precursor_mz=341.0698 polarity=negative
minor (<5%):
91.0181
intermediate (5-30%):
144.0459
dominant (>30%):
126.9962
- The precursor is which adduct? [M-H]-
- What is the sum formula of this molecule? C18H15ClN2O3
- Single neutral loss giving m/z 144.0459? C9H8ClNO2
- Give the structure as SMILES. O=C(NCCOc1cccc(Cl)c1)c1cc2ccccc2c(=O)[nH]1
- Putative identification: N-[2-(3-chlorophenoxy)ethyl]-1-oxo-1,2-dihydroisoquinoline-3-carboxamide
- Instrument: Bruker timsTOF Pro 2
- CE: 60 eV
- CCS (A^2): 185.3
